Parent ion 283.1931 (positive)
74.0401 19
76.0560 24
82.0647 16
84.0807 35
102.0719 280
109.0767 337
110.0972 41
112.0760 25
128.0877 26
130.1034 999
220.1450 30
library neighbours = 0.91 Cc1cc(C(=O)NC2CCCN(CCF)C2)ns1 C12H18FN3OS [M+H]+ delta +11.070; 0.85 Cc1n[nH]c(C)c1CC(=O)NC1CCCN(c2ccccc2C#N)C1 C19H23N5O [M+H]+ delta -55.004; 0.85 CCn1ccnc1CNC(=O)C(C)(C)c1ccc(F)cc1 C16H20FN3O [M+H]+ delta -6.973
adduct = [M+H]+
formula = C14H23FN4O
precursor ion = C14H24FN4O+
fragments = 130.1034 C7H13FN+, 110.0972 C7H12N+, 102.0719 C5H9FN+
diagnostic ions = 84.0807 = tetrahydropyridinium (piperidine type)
smiles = Cc1n[nH]c(C)c1CC(=O)NC1CCCN(CCF)C1
name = 2-(3,5-dimethyl-1H-pyrazol-4-yl)-N-[1-(2-fluoroethyl)piperidin-3-yl]acetamide
instrument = Bruker timsTOF Pro 2
collision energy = 40 eV
ccs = 167.4
